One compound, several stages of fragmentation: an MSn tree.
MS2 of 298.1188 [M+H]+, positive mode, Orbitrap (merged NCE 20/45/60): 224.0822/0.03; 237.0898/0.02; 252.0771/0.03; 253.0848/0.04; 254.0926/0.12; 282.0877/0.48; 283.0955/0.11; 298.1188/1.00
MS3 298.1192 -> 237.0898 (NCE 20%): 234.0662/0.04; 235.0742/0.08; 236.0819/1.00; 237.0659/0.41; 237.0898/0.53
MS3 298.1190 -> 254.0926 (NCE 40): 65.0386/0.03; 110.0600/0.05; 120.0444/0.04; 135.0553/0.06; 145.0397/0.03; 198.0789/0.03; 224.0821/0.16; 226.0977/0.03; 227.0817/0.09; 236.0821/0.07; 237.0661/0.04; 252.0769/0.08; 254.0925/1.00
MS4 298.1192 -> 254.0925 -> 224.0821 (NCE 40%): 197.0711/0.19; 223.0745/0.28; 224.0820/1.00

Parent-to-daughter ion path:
C16H16N3O3+ -(C2H4O)-> C14H12N3O2+ -(CH2O)-> C13H10N3O+
Give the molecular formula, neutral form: C16H15N3O3. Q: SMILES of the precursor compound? COc1cc2ncnc(Nc3ccc(O)cc3)c2cc1OC. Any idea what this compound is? JANEX-1.
